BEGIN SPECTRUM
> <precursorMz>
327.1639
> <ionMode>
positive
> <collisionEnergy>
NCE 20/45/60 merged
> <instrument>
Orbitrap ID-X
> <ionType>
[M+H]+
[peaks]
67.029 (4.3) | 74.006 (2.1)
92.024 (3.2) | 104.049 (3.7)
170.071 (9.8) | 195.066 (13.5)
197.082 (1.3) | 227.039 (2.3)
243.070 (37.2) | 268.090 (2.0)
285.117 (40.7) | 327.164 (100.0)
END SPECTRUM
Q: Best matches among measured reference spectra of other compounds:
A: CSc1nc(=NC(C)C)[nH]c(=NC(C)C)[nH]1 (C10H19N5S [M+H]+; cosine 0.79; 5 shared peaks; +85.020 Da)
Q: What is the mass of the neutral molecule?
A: 326.1565
Q: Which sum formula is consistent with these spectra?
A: C18H22N4S
Q: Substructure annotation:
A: nitrile; thioether; benzene ring; pyrimidine
Q: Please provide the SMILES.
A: CCCN(CCC)c1nc(SC)nc(-c2ccccc2)c1C#N
